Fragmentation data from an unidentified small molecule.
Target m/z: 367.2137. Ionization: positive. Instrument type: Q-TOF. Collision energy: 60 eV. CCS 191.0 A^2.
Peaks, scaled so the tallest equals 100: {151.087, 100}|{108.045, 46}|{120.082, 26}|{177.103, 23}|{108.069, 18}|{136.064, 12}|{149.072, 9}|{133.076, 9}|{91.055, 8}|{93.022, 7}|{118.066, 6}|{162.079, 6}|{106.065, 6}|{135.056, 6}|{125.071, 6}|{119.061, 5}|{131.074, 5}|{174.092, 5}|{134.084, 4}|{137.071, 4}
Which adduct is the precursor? [M+H]+. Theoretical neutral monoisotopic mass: 366.2056. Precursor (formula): C21H27N4O2+. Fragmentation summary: 177.103 C10H13N2O+, 151.087 C8H11N2O+, 120.082 C8H10N+, 108.069 C6H8N2+, 108.045 C6H6NO+. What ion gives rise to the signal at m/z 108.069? C6H8N2+. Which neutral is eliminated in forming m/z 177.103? C11H14N2O. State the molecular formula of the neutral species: C21H26N4O2. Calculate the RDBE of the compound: 11. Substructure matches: lactam, methoxy, tertiary amine, benzene ring, pyridine, piperazine. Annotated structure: COc1ccnc(N2CCN(C3CCN(c4ccc(C)cc4)C3=O)CC2)c1.
